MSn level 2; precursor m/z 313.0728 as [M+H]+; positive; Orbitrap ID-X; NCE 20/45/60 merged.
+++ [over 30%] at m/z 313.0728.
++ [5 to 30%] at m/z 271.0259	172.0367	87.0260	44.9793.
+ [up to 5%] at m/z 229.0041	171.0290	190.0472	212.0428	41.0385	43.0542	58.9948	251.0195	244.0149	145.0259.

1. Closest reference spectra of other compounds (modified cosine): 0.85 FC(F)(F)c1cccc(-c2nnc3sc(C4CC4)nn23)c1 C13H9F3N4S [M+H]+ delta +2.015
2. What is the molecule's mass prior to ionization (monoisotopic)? 312.0657
3. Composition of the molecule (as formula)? C13H11F3N4S
4. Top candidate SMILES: CCCc1nn2c(-c3cccc(C(F)(F)F)c3)nnc2s1
